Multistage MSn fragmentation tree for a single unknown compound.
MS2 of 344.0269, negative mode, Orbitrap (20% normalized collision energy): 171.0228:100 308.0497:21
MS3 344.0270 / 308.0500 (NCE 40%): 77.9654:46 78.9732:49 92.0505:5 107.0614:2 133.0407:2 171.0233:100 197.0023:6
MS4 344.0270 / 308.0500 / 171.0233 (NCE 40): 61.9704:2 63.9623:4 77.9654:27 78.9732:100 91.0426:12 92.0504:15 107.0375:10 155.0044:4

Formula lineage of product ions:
C13H12ClFN3O3S-, minus ClH gives C13H11FN3O3S-, minus C7H4FNO gives C6H7N2O2S-
What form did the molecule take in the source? [M+Cl]-. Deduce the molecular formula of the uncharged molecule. C13H12FN3O3S. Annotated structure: NS(=O)(=O)c1ccc(NC(=O)Nc2ccc(F)cc2)cc1.
